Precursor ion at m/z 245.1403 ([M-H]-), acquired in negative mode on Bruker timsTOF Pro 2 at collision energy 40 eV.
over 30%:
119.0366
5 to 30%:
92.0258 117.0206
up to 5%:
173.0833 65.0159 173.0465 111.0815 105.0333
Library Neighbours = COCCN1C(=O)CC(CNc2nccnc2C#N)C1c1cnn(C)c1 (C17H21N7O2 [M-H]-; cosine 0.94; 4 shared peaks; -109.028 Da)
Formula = C13H18N4O
Fragments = 119.0366 C5H3N4-; 117.0206 C5HN4-; 92.0258 C4H2N3-
Smiles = CC(C)C(O)C1(CNc2cnc(C#N)cn2)CC1
Name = 5-({[1-(1-hydroxy-2-methylpropyl)cyclopropyl]methyl}amino)pyrazine-2-carbonitrile
